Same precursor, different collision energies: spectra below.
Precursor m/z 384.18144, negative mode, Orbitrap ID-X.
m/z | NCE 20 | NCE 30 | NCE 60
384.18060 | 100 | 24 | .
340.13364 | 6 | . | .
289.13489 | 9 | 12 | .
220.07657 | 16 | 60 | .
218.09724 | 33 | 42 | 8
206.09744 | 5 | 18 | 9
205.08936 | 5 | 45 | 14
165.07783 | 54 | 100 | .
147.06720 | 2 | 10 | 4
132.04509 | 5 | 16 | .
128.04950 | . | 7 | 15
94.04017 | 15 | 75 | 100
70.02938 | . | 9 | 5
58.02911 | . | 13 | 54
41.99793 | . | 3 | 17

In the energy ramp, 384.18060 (C23H22N5O-) starts as the base peak and 94.04017 (C4H4N3-) ends as it.
{"adduct": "[M-H]-", "fragments": "289.13489 C19H17N2O-; 218.09724 C16H12N-; 206.09744 C15H12N-; 205.08936 C15H11N-; 165.07783 C7H9N4O-; 128.04950 C9H6N-; 94.04017 C4H4N3-; 58.02911 C2H4NO-", "formula": "C23H23N5O", "smiles": "O=C(CCNc1ncccn1)NCC(c1ccccc1)c1c[nH]c2ccccc12"}
